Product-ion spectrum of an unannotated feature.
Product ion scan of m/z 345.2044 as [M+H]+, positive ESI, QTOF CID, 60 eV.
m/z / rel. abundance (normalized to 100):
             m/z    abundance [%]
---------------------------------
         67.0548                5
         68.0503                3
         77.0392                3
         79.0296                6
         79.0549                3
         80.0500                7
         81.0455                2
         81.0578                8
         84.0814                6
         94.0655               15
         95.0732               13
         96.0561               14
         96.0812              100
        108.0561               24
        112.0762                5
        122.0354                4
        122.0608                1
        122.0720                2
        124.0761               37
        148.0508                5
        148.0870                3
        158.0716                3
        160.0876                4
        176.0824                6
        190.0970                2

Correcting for [M+H]+, the parent compound comes out at 345.2044 - 1.0073 = 344.1971 Da.
Mass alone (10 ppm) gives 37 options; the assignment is C17H24N6O2, error +3.0 ppm, RDBE 9.
Main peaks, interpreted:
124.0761 C7H10NO+, loss of C10H15N5O
108.0561 C5H6N3+, loss of C12H19N3O2
96.0812 C6H10N+, loss of C11H15N5O2
96.0561 C4H6N3+, loss of C13H19N3O2
94.0655 C6H8N+, loss of C11H17N5O2
The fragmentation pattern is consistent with CCCCc1nc(CN2CCC(C(=O)Nc3ncccn3)CC2)no1, formula C17H24N6O2.
